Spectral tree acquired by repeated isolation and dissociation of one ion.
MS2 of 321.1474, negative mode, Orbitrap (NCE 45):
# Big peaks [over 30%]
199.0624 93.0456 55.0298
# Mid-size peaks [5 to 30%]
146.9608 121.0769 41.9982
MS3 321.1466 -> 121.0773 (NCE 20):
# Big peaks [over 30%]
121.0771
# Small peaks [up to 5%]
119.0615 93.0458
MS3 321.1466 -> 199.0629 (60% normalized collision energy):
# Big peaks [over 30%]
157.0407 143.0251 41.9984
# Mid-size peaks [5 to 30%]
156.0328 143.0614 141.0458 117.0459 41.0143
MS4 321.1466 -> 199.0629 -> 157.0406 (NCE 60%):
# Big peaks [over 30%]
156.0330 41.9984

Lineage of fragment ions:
C17H17N6O- -(C10H8N4O)-> C7H9N2-
C17H17N6O- -(C7H10N2)-> C10H7N4O- -(CH2N2)-> C9H5N2O-
Which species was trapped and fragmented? [M-H]-. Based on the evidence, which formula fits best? C17H18N6O. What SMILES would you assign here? CC(C)c1ncncc1C(=O)Nc1cccc(-c2nncn2C)c1.
